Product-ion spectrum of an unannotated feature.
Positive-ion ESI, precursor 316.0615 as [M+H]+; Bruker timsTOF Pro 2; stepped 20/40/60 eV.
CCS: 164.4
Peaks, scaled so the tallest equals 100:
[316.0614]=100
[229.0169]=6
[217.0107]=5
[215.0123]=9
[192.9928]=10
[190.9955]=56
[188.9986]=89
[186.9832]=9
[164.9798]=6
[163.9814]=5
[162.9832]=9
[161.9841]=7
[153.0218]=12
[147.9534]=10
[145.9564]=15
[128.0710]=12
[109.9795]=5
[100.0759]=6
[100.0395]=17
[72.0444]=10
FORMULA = C13H15Cl2N3O2
SMILES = O=C1OCCC1N1CCN(c2ncc(Cl)cc2Cl)CC1
